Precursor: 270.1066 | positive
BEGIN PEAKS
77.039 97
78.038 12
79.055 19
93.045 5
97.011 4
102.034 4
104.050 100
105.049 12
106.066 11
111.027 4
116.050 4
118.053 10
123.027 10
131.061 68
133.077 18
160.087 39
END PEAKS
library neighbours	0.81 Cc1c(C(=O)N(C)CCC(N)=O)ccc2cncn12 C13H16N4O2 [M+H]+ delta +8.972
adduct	[M+H]+
formula	C15H15N3S
fragments	160.087 C9H10N3+, 133.077 C8H9N2+, 131.061 C8H7N2+, 106.066 C7H8N+, 104.050 C7H6N+
groups	nitrile; pyridine; thiophene
smiles	Cc1cc(C)c(C#N)c(N2CCc3sccc3C2)n1
instrument	Bruker timsTOF Pro 2
collision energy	60 eV
ccs	163.3
